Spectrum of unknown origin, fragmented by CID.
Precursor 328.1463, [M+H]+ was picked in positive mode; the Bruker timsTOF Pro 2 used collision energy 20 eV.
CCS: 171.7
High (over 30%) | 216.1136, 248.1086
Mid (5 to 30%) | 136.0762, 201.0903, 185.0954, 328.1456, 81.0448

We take [M+H]+, so the intact neutral weighs 328.1463 - 1.0073 = 327.1390 Da.
Against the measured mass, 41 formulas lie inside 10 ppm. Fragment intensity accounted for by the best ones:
C11H18FN9S +0.1 ppm, 100%
C19H22NO2P +0.6 ppm, 100%
C18H18FN3O2 +2.2 ppm, 100%
C21H17N3O +5.7 ppm, 100%
C18H18FN3O2 or C21H17N3O? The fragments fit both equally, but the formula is C18H18FN3O2 (+2.2 ppm, RDBE 11).
Explained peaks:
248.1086 C14H15FNO2+, loss of C4H4N2
216.1136 C12H14N3O+, loss of C6H5FO
185.0954 C13H13O+, loss of C5H6FN3O
136.0762 C8H10NO+, loss of C10H9FN2O
81.0448 C4H5N2+, loss of C14H14FNO2
Substructures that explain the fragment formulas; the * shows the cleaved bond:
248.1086 *Nc1cc(COc2cccc(F)c2)ccc1OC
216.1136 *Cc1ccc(OC)c(NCc2ncc[nH]2)c1
81.0448 *Cc1ncc[nH]1
Note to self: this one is COc1ccc(COc2cccc(F)c2)cc1NCc1ncc[nH]1, C18H18FN3O2.
